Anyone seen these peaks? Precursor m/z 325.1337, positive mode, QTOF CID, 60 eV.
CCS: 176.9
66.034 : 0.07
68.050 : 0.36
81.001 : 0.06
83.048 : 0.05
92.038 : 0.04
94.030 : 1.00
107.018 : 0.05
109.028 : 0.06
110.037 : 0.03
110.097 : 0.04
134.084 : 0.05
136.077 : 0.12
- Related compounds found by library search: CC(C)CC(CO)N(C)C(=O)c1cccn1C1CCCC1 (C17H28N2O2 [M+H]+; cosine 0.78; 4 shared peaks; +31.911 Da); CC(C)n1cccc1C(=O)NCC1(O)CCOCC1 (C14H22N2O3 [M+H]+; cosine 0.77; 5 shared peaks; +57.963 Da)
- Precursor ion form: [M+H]+
- Best-fit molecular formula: C14H20N4O3S
- Main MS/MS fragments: 136.077 C8H10NO+, 94.030 C5H4NO+, 81.001 CH5O2S+, 68.050 C4H6N+, 66.034 C4H4N+
- What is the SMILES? CC(C)n1cccc1C(=O)Nc1ccn(CCS(C)(=O)=O)n1
